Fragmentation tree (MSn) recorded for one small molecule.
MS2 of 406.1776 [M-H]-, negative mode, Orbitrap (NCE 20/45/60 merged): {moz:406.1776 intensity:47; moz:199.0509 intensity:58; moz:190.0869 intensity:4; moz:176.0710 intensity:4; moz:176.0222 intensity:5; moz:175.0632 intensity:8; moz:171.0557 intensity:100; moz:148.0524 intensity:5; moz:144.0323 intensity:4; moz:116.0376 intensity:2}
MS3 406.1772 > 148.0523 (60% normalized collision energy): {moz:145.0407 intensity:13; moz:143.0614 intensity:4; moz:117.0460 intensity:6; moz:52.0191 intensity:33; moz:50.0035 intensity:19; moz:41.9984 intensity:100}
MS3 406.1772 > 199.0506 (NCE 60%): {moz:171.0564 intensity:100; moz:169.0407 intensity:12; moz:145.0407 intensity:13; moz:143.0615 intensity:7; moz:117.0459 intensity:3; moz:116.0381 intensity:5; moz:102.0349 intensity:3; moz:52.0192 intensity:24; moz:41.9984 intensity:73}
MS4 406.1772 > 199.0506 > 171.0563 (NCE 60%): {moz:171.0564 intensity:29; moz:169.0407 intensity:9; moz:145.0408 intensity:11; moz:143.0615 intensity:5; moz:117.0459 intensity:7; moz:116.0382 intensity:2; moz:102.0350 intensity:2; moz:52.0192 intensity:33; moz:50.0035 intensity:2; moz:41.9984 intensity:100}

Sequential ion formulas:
C23H24N3O4- -(C12H17NO2)-> C11H7N2O2- -(CO)-> C10H7N2O-
{"formula": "C23H25N3O4", "smiles": "COc1ccc(C2CCCN2C(=O)CCc2nc(=O)c3ccccc3[nH]2)cc1OC"}
